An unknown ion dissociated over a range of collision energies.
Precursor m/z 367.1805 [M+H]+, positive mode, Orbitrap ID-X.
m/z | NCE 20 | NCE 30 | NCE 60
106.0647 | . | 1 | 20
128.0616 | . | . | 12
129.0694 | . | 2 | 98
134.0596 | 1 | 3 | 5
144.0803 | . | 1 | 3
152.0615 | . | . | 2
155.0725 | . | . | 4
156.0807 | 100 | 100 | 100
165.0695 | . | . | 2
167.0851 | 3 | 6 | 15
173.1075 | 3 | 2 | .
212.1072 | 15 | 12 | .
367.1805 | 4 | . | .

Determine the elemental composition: C25H22N2O. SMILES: O=C(C(c1ccccc1)c1ccccc1)N1CCc2[nH]c3ccccc3c2C1.
